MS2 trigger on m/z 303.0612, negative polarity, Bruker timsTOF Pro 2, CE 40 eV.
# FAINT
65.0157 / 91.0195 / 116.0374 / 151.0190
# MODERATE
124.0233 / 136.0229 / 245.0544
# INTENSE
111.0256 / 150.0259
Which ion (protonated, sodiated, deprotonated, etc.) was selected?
[M-H]-
Possible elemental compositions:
C15H13FN2O2S (+1.0 ppm), C18H12N2OS (+4.7 ppm), C17H14ClFO2 (+6.1 ppm); 66 CHNOPSFCl formulas within 10 ppm
Elemental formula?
C15H13FN2O2S
Present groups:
amide, nitrile, benzene ring, thiophene, aryl fluoride
Candidate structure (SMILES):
Cc1sc(NC(=O)COc2ccc(F)cc2)c(C#N)c1C
Common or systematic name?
N-(3-cyano-4,5-dimethylthiophen-2-yl)-2-(4-fluorophenoxy)acetamide
